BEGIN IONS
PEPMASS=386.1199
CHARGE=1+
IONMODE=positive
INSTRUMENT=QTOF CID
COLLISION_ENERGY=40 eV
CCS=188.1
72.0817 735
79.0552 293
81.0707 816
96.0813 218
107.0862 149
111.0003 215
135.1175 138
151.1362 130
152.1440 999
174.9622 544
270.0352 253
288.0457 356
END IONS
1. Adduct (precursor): [M+H]+
2. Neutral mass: 385.1115
3. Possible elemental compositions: C18H24ClNO4S (+3.0 ppm), C10H20ClF4N5O4 (-3.6 ppm), C13H16FN7O6 (-5.2 ppm), C18H21F2NO4S (-8.6 ppm); 130 CHNOPSFCl formulas within 10 ppm
4. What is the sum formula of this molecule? C18H24ClNO4S
5. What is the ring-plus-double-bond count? 7
6. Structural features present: amide, sulfone, benzene ring, morpholine, aryl chloride
7. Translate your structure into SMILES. CC1(C)CN(C(=O)CS(=O)(=O)c2ccc(Cl)cc2)CC2(CCCC2)O1
